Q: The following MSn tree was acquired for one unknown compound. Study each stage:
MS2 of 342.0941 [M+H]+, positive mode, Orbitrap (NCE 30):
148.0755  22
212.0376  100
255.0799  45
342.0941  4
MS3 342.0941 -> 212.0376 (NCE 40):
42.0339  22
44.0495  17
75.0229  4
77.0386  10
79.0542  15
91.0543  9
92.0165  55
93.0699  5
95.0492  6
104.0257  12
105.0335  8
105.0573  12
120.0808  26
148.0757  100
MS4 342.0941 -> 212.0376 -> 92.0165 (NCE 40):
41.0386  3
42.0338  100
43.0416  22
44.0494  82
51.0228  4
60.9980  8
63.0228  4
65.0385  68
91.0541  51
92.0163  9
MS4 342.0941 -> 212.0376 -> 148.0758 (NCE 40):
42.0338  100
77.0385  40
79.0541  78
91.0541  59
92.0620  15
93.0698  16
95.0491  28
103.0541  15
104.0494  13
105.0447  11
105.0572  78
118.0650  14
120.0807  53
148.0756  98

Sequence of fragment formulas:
C14H20N3O3S2+ -(C5H10N2S)-> C9H10NO3S+ -(C7H4O2)-> C2H6NOS+
C14H20N3O3S2+ -(C5H10N2S)-> C9H10NO3S+ -(O2S)-> C9H10NO+
Formula: C14H19N3O3S2
Smiles: CCSC1=NCCN1C(=O)c1ccc(S(=O)(=O)N(C)C)cc1
